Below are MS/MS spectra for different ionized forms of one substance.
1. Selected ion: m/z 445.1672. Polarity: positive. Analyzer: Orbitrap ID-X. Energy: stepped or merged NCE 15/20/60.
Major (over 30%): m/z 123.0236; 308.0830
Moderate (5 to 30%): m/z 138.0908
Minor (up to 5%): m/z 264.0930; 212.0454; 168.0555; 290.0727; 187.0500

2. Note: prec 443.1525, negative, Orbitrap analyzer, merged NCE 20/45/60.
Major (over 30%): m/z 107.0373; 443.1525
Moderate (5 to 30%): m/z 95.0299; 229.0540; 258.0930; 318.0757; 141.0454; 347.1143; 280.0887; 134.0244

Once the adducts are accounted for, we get 444.1599 from 445.1672 as [M+H]+; 444.1598 from 443.1525 as [M-H]-.
{"formula": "C25H21FN4O3", "fragments": "from the [M+H]+ precursor, 308.0830 C17H11FN3O2+, 264.0930 C16H11FN3+, 138.0908 C8H12NO+, 123.0236 C7H4FO+", "smiles": "CCOc1ccc(NC(=O)c2cnn(-c3ccccc3)c2NC(=O)c2ccccc2F)cc1"}
